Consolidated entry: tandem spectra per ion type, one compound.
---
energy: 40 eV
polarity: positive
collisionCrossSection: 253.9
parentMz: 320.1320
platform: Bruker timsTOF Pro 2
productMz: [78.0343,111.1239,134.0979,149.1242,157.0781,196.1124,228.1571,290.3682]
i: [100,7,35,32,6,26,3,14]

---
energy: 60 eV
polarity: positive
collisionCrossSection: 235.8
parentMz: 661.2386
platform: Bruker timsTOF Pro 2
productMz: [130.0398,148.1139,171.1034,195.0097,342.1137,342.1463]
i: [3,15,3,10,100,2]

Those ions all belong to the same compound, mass 319.1247 from 320.1320 as [M+H]+, 319.1247 from 661.2386 as [2M+Na]+.
Q: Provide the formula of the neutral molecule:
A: C17H21NO3S
Q: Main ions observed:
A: from the [2M+Na]+ precursor, 342.1137 C17H21NNaO3S+, 195.0097 C7H8NaO3S+
Q: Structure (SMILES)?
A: N(CC)(c1cc(C)ccc1C)S(=O)(=O)c1ccccc1OC
